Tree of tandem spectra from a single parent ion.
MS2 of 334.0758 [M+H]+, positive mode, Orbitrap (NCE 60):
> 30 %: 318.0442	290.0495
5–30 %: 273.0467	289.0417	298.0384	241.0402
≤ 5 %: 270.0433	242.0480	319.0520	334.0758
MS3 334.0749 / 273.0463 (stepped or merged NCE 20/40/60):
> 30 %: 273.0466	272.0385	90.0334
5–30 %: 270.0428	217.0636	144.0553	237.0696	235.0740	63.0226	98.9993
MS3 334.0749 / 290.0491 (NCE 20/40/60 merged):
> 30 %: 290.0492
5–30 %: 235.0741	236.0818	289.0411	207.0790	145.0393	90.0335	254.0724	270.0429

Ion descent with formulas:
C16H14ClFN3O2+, minus C2H5O2 gives C14H9ClFN3+
C16H14ClFN3O2+, minus C2H4O gives C14H10ClFN3O+
1. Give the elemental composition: C16H13ClFN3O2
2. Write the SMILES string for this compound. COc1cc2ncnc(Nc3ccc(Cl)cc3F)c2cc1OC
